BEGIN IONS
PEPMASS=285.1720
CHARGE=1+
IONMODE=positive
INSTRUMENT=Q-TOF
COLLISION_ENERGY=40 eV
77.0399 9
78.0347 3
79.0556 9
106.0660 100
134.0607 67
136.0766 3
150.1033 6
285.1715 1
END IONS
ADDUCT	[M+H]+
FORMULA	C16H20N4O
SMILES	CCc1cncc(C(=O)N2CCCC(c3ccn[nH]3)C2)c1
